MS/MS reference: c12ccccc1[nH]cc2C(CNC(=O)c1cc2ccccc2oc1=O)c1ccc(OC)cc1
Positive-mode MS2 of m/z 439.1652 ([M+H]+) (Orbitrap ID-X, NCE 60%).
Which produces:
89.0383 2 C7H5+
129.0445 3
133.0646 7 C9H9O+
145.0282 3 C9H5O2+
149.0835 2 C9H11NO+
173.0235 8 C10H5O3+
191.0338 100
